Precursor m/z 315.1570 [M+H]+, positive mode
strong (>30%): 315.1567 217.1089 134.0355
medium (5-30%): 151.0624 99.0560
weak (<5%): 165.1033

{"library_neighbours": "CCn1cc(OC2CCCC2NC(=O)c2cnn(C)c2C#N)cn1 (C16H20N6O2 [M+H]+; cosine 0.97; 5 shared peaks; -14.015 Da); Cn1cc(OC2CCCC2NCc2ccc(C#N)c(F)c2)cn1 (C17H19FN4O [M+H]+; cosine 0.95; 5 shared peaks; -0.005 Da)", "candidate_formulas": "C15H18N6O2 (+1.9 ppm), C13H28FO3PS (+5.2 ppm), C11H24ClFN4O3 (-7.6 ppm), C16H27O2PS (+8.9 ppm); 40 CHNOPSFCl formulas within 10 ppm", "formula": "C15H18N6O2", "rdbe": "10", "smiles": "Cn1cc(OC2CCCC2NC(=O)c2cnn(C)c2C#N)cn1", "name": "5-cyano-1-methyl-N-[(1S,2R)-2-[(1-methyl-1H-pyrazol-4-yl)oxy]cyclopentyl]-1H-pyrazole-4-carboxamide", "instrument": "Bruker timsTOF Pro 2", "collision_energy": "20 eV", "ccs": "170.8"}
